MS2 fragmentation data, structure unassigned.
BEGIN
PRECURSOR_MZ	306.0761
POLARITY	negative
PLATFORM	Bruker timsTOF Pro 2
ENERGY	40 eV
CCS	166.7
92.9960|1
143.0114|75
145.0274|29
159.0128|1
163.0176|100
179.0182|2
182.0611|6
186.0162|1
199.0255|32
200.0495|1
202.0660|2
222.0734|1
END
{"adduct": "[M-H]-", "formula": "C13H13F4NO3", "smiles": "CC(C)C(NC(=O)c1cccc(C(F)(F)F)c1F)C(=O)O"}
